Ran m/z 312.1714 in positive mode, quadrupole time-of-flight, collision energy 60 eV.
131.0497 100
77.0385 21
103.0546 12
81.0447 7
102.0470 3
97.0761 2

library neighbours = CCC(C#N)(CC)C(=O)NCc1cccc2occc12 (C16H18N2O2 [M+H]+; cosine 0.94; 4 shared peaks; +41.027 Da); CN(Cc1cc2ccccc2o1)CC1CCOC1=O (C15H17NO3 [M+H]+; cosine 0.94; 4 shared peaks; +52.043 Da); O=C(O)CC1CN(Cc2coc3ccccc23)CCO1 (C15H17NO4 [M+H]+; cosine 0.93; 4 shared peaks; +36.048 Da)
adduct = [M+H]+
formula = C18H21N3O2
fragments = 131.0497 C9H7O+; 103.0546 C8H7+; 77.0385 C6H5+
smiles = CCn1nccc1C1OCCC1NCc1ccc2occc2c1
